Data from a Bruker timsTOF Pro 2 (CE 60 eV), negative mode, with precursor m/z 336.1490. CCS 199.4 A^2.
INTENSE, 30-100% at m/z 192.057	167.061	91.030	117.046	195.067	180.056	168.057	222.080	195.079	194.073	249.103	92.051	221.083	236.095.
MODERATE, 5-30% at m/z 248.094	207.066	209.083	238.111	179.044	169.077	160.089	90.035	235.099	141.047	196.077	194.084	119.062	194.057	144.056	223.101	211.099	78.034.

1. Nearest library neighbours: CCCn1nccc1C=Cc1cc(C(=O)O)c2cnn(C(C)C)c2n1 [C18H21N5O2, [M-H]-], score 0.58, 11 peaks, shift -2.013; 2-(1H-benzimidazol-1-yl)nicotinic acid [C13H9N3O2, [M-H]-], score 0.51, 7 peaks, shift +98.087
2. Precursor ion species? [M-H]-
3. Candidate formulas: C10H24ClN9S (-0.3 ppm), C17H24ClN3O2 (+1.7 ppm), C12H25Cl2N7 (+4.2 ppm), C15H20F5N3 (-4.3 ppm), C18H19N5O2 (+7.1 ppm); 38 CHNOPSFCl formulas within 10 ppm
4. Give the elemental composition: C18H19N5O2
5. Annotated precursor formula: C18H18N5O2-
6. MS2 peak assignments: 236.095 C13H10N5-, 222.080 C12H8N5-, 221.083 C13H9N4-, 180.056 C11H6N3-, 168.057 C10H6N3-, 117.046 C7H5N2-, 92.051 C6H6N-, 91.030 C5H3N2-
7. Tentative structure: Cc1nn(C)c2nc(C=Cc3cnn(C4CCC4)c3)cc(C(=O)O)c12
